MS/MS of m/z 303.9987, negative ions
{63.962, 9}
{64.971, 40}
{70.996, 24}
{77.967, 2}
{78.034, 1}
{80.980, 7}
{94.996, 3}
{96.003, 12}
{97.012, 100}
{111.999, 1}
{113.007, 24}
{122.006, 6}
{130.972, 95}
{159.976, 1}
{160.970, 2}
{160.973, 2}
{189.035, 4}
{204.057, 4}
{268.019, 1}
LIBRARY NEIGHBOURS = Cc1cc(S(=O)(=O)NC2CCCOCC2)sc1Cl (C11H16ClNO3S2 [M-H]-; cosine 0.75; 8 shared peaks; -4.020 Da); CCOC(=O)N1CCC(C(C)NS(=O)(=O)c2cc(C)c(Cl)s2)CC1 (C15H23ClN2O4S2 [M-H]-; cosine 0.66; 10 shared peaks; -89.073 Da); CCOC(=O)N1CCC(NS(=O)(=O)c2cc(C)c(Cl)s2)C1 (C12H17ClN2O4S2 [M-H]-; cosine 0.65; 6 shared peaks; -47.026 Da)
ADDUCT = [M-H]-
CANDIDATE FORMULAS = C10H12ClN3O2S2 (+0.1 ppm), C18H8ClNS (-2.0 ppm), C8H8FN5O3S2 (+2.4 ppm), C13H2F3N3O3 (+3.8 ppm), C9H17Cl2NO2S2 (-5.9 ppm); 63 CHNOPSFCl formulas within 10 ppm
FORMULA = C10H12ClN3O2S2
NAME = 5-chloro-4-methyl-N-[(1-methyl-1H-pyrazol-5-yl)methyl]thiophene-2-sulfonamide
SMILES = Cc1cc(S(=O)(=O)NCc2ccnn2C)sc1Cl
INSTRUMENT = Bruker timsTOF Pro 2
COLLISION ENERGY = 40 eV
CCS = 163.9
